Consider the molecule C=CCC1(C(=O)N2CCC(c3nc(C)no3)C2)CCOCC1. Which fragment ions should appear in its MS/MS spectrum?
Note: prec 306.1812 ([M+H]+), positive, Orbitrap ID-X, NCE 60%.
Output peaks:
Abundant [>30%]: [81.0695 / 79.0538]
Less abundant [5-30%]: [105.0695 / 95.0851 / 91.0538 / 83.0487 / 67.0539 / 55.0540]
Low abundance [<5%]: [128.1066 / 109.0643 / 107.0852 / 95.0488 / 93.0695 / 53.0384 / 43.0177]
